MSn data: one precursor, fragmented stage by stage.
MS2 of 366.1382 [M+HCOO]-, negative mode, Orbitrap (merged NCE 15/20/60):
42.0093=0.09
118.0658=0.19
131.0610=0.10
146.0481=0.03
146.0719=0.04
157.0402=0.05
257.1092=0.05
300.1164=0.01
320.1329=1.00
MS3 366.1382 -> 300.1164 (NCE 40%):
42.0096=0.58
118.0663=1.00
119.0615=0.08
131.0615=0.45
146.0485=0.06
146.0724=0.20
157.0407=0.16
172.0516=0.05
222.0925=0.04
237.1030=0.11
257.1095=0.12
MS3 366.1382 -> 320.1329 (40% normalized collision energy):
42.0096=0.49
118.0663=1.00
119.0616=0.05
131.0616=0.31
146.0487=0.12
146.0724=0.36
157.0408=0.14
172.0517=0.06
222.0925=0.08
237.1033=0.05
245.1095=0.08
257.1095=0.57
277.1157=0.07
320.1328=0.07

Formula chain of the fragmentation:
C16H18F2N5O3- -(CH2O2)-> C15H16F2N5O-
Question: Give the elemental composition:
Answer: C15H17F2N5O
Question: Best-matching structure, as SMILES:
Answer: O=C(Nc1cccc(Cc2nn[nH]n2)c1)C1CCCC(F)(F)C1
Question: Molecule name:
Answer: 3,3-difluoro-N-{3-[(2H-1,2,3,4-tetrazol-5-yl)methyl]phenyl}cyclohexane-1-carboxamide
